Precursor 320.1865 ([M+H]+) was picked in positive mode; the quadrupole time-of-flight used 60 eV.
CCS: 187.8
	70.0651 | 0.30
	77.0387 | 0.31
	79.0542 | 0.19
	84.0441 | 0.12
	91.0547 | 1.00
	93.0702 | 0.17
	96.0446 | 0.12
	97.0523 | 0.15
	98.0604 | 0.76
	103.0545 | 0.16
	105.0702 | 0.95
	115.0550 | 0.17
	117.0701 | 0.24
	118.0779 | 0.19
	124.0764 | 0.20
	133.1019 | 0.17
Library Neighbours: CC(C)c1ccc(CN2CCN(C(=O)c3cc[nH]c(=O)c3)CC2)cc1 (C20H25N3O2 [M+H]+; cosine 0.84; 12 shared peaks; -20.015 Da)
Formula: C18H25NO4
Precursor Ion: C18H26NO4+
Fragments: 105.0702 C8H9+, 98.0604 C5H8NO+, 91.0547 C7H7+
Groups: carboxylic acid, amide, benzene ring
Smiles: CC(Oc1ccc(C(C)(C)C)cc1)C(=O)NC1CC(C(=O)O)C1
Name: (1s,3s)-3-[2-(4-tert-butylphenoxy)propanamido]cyclobutane-1-carboxylic acid
